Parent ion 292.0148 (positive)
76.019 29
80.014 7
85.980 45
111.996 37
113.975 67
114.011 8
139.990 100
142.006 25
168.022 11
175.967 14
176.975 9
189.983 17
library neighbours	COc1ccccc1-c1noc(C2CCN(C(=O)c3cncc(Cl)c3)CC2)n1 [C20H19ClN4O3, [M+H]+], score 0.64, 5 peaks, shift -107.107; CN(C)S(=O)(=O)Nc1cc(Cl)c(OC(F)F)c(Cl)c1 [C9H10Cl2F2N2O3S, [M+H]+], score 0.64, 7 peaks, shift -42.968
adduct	[M+H]+
neutral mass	291.0065
formula	C11H11Cl2NO4
groups	carboxylic acid, amide, methoxy, benzene ring, aryl chloride
smiles	COc1c(Cl)cc(NC(=O)C(C)C(=O)O)cc1Cl
instrument	Bruker timsTOF Pro 2
collision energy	60 eV
